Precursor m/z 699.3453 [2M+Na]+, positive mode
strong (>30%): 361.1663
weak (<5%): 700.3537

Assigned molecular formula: C16H26N4O2S. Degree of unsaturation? 6. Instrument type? Bruker timsTOF Pro 2. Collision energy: 20 eV. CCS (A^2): 262.5.
